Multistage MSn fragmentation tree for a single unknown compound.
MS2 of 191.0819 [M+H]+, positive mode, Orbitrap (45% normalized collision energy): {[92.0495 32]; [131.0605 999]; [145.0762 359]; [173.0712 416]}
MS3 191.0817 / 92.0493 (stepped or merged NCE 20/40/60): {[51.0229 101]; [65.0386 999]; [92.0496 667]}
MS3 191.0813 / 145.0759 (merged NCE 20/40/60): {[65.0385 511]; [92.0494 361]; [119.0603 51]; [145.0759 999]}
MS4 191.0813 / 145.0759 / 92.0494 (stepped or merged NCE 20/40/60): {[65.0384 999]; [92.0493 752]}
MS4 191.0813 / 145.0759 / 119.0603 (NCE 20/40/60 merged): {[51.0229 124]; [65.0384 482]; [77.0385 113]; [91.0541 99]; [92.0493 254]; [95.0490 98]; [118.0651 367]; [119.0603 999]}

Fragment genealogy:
C10H11N2O2+, minus CH2O2 gives C9H9N2+, minus C3H3N gives C6H6N+
C10H11N2O2+, minus CH2O2 gives C9H9N2+, minus C2H2 gives C7H7N2+
- Which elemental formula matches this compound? C10H10N2O2
- State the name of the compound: Procodazole
- Top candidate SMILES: O=C(O)CCc1nc2ccccc2[nH]1
